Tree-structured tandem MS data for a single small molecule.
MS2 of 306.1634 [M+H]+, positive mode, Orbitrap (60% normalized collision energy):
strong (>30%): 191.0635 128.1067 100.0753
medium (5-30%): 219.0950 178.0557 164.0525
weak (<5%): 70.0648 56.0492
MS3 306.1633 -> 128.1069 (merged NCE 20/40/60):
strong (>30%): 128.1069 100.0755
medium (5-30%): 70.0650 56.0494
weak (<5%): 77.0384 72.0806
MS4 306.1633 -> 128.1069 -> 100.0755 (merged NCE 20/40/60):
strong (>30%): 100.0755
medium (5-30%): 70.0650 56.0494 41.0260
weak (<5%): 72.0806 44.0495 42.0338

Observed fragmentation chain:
C16H24N3OS+ -(C9H10N2S)-> C7H14NO+ -(C2H4)-> C5H10NO+
{"formula": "C16H23N3OS", "smiles": "C(CNc1nc2c(C)c(C)ccc2s1)CN1CCOCC1"}
